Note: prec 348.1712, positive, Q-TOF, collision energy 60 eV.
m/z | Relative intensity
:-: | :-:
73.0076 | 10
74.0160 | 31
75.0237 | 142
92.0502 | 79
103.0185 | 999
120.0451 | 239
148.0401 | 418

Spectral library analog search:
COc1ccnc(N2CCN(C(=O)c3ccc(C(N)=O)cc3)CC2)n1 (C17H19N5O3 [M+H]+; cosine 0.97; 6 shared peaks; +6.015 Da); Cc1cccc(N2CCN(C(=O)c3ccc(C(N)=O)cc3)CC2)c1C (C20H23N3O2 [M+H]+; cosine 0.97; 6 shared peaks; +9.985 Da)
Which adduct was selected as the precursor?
[M+H]+
Monoisotopic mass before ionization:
347.1634
Suggest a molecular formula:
C21H21N3O2
Peak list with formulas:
148.0401 C8H6NO2+, 120.0451 C7H6NO+, 103.0185 C7H3O+
What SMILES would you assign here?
NC(=O)c1ccc(C(=O)N2CCC(c3cc4ccccc4[nH]3)CC2)cc1
